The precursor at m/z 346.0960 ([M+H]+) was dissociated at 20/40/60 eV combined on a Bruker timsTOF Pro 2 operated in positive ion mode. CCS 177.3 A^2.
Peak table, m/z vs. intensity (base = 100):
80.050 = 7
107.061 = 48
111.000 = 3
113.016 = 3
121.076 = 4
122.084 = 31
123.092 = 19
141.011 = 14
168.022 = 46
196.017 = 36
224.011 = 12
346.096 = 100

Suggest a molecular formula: C17H16ClN3O3. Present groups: amide; lactam; benzene ring; pyridine; aryl chloride. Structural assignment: CN(Cc1ccncc1)C(=O)CN1C(=O)COc2ccc(Cl)cc21.
